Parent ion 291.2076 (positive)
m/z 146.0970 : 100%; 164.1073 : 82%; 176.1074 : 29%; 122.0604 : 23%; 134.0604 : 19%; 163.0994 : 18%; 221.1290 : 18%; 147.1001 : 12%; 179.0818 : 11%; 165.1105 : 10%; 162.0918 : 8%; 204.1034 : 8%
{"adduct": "[M+H]+", "candidate_formulas": "C17H26N2O2 (+3.1 ppm), C16H31ClO2 (-3.2 ppm), C14H30N2O2S (-8.5 ppm); 9 CHNOPSFCl formulas within 10 ppm", "formula": "C17H26N2O2", "fragments": "176.1074 C11H14NO+, 164.1073 C10H14NO+, 146.0970 C10H12N+, 134.0604 C8H8NO+, 122.0604 C7H8NO+", "smiles": "C(Oc1cccc(N2CCCC2)c1)C(=O)NC(C)(C)CC", "instrument": "Bruker timsTOF Pro 2", "collision_energy": "40 eV", "ccs": "175.0"}
